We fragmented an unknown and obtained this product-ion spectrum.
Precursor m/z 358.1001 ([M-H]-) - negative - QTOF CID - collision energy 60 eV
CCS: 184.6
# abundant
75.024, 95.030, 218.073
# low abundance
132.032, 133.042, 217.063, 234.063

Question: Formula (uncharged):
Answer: C21H14FN3O2
Question: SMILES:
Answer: O=C(Nc1ccccc1-c1nc2ccccc2[nH]c1=O)c1ccccc1F
